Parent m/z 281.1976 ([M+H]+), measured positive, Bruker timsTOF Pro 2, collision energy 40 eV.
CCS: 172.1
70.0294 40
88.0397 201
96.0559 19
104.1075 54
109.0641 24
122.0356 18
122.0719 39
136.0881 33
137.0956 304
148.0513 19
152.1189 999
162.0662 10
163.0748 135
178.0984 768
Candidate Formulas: C14H24N4O2 (+1.4 ppm), C9H25ClN8 (+4.5 ppm), C13H29ClN2O2 (-5.1 ppm); 6 CHNOPSFCl formulas within 10 ppm
Formula: C14H24N4O2
Fragments: 178.0984 C9H12N3O+, 152.1189 C8H14N3+, 104.1075 C5H14NO+, 88.0397 C3H6NO2+, 70.0294 C3H4NO+
Name: 1-(6-tert-butylpyridazin-3-yl)-3-(2-hydroxyethyl)-3-(propan-2-yl)urea
Smiles: CC(C)N(CCO)C(=O)Nc1ccc(C(C)(C)C)nn1
